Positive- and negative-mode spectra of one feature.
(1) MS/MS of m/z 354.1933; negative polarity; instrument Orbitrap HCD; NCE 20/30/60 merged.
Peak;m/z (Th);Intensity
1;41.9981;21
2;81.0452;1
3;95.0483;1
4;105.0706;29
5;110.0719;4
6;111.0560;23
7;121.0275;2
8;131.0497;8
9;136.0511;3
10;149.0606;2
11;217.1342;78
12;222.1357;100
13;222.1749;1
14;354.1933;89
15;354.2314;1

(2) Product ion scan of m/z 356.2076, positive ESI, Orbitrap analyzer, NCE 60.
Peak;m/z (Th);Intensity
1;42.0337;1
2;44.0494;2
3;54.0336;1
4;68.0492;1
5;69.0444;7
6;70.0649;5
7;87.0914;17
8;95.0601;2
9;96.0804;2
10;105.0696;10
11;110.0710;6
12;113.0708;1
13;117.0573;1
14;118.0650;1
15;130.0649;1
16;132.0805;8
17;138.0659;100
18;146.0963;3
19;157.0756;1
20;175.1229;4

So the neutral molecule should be 355.2006 from 354.1933 as [M-H]-, 355.2003 from 356.2076 as [M+H]+.
1. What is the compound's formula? C19H25N5O2
2. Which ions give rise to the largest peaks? from the [M+H]+ precursor, 138.0659 C6H8N3O+, 132.0805 C9H10N+, 105.0696 C8H9+, 87.0914 C4H11N2+, 69.0444 C3H5N2+
3. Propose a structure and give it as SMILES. Cc1ccc(CC(=O)N2CCN(C(=O)Nc3cc(C)nn3C)CC2)cc1
